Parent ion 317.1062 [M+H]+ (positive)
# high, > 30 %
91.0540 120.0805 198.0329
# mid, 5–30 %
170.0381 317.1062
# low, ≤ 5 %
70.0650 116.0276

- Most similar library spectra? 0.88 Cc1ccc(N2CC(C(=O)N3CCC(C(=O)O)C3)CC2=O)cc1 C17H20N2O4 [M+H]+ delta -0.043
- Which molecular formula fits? C15H16N4O2S
- Identify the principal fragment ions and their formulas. 198.0329 C7H8N3O2S+, 170.0381 C6H8N3OS+, 120.0805 C8H10N+, 91.0540 C7H7+
- Which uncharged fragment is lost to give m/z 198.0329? C8H9N
- Which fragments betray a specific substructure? 91.0540 = benzyl/tropylium
- 2D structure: C1(=O)CC(C(=O)Nc2nnc(C)s2)CN1Cc1ccccc1
- MS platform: Orbitrap ID-X
- Which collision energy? 20% (normalized)
